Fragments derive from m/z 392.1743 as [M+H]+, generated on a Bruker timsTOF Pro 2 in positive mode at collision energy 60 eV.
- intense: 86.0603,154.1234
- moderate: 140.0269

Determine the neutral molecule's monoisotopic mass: 391.1663
What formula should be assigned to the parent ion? C20H27ClN3O3+
Neutral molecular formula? C20H26ClN3O3
Translate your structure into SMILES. O=C(NC1CCN(c2ccc(Cl)cc2)C1=O)C1COCCN1C1CCCC1
